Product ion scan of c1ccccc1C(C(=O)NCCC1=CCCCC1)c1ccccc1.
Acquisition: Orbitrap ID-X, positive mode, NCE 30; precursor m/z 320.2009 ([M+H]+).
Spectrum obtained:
ions = {67.0541: (15, "C5H7+"), 106.0650: (7, "C7H8N+"), 109.1010: (21, "C8H13+"), 126.1275: (13, "C8H16N+"), 134.0599: (19, "C8H8NO+"), 150.0910: (2, "C9H12NO+"), 167.0854: (100, "C13H11+"), 196.1118: (53, "C14H14N+"), 212.1069: (31, "C14H14NO+"), 224.1069: (6, "C15H14NO+"), 320.2005: (8, "C22H26NO+")}
